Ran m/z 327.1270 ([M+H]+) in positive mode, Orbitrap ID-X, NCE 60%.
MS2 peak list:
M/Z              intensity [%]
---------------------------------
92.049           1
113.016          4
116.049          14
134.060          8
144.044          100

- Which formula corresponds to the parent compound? C17H18N4OS
- Annotation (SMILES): C1CC(NC(=O)c2ccc3cc[nH]c3c2)CCN1c1nccs1
